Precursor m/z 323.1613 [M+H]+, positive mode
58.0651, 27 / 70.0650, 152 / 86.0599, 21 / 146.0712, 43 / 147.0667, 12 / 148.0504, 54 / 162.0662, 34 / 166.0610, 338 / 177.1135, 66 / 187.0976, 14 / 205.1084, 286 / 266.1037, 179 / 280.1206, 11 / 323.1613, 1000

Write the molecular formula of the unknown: C17H18N6O. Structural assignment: CN1CCN(c2ncncc2-c2nc(-c3ccccc3)no2)CC1. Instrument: Orbitrap ID-X. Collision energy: NCE 20.
